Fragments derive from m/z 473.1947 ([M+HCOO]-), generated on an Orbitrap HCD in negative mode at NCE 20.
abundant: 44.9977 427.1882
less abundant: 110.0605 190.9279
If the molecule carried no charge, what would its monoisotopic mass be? 428.1961. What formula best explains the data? C24H24N6O2. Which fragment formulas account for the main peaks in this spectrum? 427.1882 C24H23N6O2-; 110.0605 C6H8NO-. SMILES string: Cc1ccc(CNC(=O)CCc2nnc3c4cc(-c5ccc(C)c(C)c5)nn4ccn23)o1.
